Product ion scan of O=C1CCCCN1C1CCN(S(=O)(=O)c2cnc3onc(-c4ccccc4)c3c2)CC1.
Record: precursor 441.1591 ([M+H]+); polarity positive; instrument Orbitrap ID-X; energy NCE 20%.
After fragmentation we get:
high [> 30 %] | 261.033 / 342.091 / 441.159
mid [5–30 %] | 82.065 / 197.071 / 213.066
low [≤ 5 %] | 102.128
